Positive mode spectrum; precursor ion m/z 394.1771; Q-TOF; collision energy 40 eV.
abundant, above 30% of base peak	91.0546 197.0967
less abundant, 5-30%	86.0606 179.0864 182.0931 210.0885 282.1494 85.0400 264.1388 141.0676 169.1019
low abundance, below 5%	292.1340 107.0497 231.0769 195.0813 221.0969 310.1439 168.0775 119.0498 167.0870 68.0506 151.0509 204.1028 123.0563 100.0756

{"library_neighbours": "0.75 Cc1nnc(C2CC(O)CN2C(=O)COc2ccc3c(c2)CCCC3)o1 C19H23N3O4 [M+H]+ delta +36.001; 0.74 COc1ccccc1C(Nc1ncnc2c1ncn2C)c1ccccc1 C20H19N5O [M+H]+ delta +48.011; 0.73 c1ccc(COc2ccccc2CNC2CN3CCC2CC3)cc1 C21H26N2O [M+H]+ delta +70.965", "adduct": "[M+H]+", "neutral_mass": "393.1689", "candidate_formulas": "C10H26F2N7O5P (-0.7 ppm), C22H23N3O4 (+2.5 ppm), C15H30ClF2NO6 (-8.0 ppm), C10H20F5N9O2 (+9.7 ppm), C19H33Cl2NOS (+9.7 ppm); 97 CHNOPSFCl formulas within 10 ppm", "formula": "C22H23N3O4", "diagnostic_ions": "91.0546 = benzyl/tropylium", "smiles": "c1cccc(Cc2ccccc2OCC(=O)N2CC(O)CC2c2nnc(C)o2)c1"}
